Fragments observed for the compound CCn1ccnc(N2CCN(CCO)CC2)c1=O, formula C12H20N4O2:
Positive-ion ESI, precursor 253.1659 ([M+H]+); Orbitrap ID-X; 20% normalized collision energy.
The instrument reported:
(166.097,100) C8H12N3O+, (253.166,61) C12H21N4O2+, (115.086,8) C5H11N2O+, (114.091,7) C6H12NO+, (88.076,2) C4H10NO+
